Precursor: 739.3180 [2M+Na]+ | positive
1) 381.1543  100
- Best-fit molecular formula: C18H22N4O4
- Instrument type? Bruker timsTOF Pro 2
- CE: 20 eV
- Collision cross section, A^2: 257.0
